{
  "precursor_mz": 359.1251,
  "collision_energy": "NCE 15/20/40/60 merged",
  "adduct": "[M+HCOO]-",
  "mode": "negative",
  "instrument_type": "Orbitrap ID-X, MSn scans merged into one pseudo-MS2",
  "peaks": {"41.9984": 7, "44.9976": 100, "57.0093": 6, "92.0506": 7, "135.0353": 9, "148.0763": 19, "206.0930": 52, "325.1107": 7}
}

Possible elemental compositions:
C17H24ClFS (-0.7 ppm), C17H18N2O4 (+0.8 ppm), C10H18N8O2S (-1.4 ppm), C10H24ClN4O3P (-1.8 ppm), C15H23O5P (-4.5 ppm); 23 CHNOPSFCl formulas within 5 ppm
So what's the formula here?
C17H18N2O4
Which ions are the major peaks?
92.0506 C6H6N-, 41.9984 CNO-
Signature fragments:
41.9984 = cyanate
Groups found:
amide, benzene ring
Inferred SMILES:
O=C(NCc1cc(-c2ccc3c(c2)OCCO3)on1)C1CCC1
